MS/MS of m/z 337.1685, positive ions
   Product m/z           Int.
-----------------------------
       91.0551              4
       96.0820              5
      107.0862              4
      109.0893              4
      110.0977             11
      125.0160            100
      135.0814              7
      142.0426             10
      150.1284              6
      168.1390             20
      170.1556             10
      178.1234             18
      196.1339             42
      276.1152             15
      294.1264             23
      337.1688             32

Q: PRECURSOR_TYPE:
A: [M+H]+
Q: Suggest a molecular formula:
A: C18H25ClN2O2
Q: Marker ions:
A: 125.0160 = chlorobenzyl
Q: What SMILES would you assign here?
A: O1CCC(C(=O)NCc2ccccc2Cl)C1C1CCN(C)CC1
Q: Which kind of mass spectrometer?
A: Bruker timsTOF Pro 2
Q: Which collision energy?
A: 40 eV
Q: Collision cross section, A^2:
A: 177.4
